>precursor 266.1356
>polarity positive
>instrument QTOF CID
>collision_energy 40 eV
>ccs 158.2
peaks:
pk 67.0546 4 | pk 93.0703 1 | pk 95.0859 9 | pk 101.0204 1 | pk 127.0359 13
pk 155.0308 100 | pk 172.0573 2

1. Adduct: [M+H-H2O]+
2. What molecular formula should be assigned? C15H19F2NO2
3. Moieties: amide, alcohol, benzene ring, aryl fluoride
4. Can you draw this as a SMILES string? Cc1cc(C(=O)NCC2CCCC(O)C2)c(F)cc1F
5. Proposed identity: 2,4-difluoro-N-[(3-hydroxycyclohexyl)methyl]-5-methylbenzamide
